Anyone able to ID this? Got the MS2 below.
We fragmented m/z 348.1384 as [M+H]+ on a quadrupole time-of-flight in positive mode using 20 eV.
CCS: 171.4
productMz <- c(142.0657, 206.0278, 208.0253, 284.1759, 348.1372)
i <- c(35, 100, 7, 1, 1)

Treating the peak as [M+H]+ leaves a neutral of 348.1384 - 1.0073 = 347.1311 Da.
Mass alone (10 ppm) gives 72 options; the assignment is C17H21N3O3S, error +2.2 ppm, RDBE 9.
Formulas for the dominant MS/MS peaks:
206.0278 C10H8NO2S+, loss of C7H14N2O
142.0657 C10H8N+, loss of C7H14N2O3S
Candidate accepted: CNC(=O)C1CCCCN1S(=O)(=O)Cc1cccc2cccnc12, C17H21N3O3S.
